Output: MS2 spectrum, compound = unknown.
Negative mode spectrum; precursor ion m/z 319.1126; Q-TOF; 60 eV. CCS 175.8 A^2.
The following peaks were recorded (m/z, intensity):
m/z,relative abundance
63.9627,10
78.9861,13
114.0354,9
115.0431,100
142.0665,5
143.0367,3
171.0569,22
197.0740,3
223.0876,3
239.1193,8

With [M-H]- as the ion type, we get M = 319.1126 + 1.0073 = 320.1199.
Mass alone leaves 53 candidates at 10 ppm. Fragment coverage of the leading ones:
C14H14F2N6O +0.5 ppm, 87%
C16H20N2O3S +1.3 ppm, 100%
C9H17FN8O2S +6.1 ppm, 98%
C14H17FN6S -6.5 ppm, 87%
Fragment-based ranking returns C16H20N2O3S; error = +1.3 ppm, RDBE = 8.
Major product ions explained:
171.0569 C10H7N2O-, loss of C6H12O2S
115.0431 C8H5N-, loss of C8H14NO3S
114.0354 C8H4N-, loss of C8H15NO3S
78.9861 CH3O2S-, loss of C15H16N2O
63.9627 O2S-, loss of C16H19N2O
Structure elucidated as CN(C(=O)c1ccc2[nH]ccc2c1)C1CCCC1S(C)(=O)=O; its formula is C16H20N2O3S.
